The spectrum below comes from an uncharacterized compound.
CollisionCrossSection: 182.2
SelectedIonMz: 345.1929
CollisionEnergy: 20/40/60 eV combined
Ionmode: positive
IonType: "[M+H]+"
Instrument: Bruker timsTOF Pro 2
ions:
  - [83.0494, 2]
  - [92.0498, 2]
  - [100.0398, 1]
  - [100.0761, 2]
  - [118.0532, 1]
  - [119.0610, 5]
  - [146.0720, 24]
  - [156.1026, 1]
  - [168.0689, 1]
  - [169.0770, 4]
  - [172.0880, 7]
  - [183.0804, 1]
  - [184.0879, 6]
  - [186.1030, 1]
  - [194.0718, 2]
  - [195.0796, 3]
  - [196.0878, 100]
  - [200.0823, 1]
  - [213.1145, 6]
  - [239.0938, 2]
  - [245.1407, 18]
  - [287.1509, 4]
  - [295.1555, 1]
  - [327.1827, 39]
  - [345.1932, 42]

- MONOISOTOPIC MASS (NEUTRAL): 344.1848
- Formula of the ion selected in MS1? C18H25N4O3+
- Product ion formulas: 327.1827 C18H23N4O2+, 196.0878 C12H10N3+, 146.0720 C8H8N3+
- Determine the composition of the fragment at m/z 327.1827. C18H23N4O2+
- Which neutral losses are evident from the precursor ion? H2O (water) to 327.1827
- Give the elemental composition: C18H24N4O3
- Unsaturation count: 9
- Functional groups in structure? amide, alcohol, methoxy, pyridine, pyrrolidine, imidazole
- Deduced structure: c1[nH]c(C2CC(OC)CN2C(=O)CC(C)(C)O)nc1-c1cccnc1
